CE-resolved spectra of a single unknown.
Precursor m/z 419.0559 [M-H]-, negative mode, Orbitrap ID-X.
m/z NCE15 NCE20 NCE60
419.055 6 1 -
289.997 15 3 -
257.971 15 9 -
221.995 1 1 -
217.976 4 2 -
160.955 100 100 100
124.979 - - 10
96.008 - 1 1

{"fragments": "289.997 C11H10Cl2NO4-, 257.971 C10H6Cl2NO3-, 160.955 C6H3Cl2O-", "formula": "C20H18Cl2N2O4", "smiles": "COC(=O)C(Cc1c[nH]c2ccccc12)NC(=O)COc1ccc(Cl)cc1Cl"}
